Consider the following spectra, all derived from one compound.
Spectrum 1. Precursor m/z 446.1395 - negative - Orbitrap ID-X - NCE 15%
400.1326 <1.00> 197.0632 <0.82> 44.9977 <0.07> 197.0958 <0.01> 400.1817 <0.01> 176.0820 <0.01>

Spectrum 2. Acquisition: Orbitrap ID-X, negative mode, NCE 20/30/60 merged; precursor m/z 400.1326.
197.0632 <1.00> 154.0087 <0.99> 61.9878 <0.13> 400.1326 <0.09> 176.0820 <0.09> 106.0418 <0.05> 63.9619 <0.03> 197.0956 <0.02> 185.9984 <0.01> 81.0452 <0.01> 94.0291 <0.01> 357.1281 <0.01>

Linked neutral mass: 401.1413 from 446.1395 as [M+HCOO]-; 401.1399 from 400.1326 as [M-H]-
Formula: C20H23N3O4S
Fragments: from the [M-H]- precursor, 197.0632 C10H13O2S-
Smiles: CC(C)S(=O)(=O)c1ccc(CC(=O)NCc2ccc(-c3ccnn3C)o2)cc1
